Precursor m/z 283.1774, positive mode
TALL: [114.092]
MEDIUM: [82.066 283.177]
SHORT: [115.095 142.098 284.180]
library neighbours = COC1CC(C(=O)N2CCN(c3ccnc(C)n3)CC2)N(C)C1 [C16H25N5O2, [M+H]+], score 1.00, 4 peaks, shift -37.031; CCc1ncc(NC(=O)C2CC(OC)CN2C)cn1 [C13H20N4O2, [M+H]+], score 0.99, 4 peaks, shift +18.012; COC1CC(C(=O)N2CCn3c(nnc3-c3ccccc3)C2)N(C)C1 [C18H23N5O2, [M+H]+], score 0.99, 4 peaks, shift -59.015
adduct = [M+H]+
neutral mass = 282.1692
candidate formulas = C13H22N4O3 (+3.3 ppm), C11H19FN8 (-5.5 ppm), C13H25ClF2N2 (+9.5 ppm); 12 CHNOPSFCl formulas within 10 ppm
formula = C13H22N4O3
smiles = c1cn(CCOC)nc1NC(=O)C1CC(OC)CN1C
instrument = Bruker timsTOF Pro 2
collision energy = 20 eV
ccs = 163.2
